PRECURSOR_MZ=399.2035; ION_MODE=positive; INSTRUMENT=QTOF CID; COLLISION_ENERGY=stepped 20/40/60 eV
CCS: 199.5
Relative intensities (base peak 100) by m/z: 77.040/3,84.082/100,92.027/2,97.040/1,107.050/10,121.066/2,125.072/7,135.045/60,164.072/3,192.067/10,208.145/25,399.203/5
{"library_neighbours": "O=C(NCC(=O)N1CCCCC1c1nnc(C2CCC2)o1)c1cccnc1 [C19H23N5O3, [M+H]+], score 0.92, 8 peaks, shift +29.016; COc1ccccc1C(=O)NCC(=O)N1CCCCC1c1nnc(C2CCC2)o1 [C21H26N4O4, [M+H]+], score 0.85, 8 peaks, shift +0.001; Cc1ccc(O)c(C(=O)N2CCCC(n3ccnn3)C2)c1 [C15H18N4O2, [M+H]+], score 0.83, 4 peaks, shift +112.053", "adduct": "[M+H]+", "formula": "C21H26N4O4", "diagnostic_ions": "135.045 = methylenedioxybenzyl or methoxybenzoyl, 84.082 = tetrahydropyridinium (piperidine type), 77.040 = phenyl", "smiles": "COc1cccc(C(=O)NCC(=O)N2CCCCC2c2nnc(C3CCC3)o2)c1"}
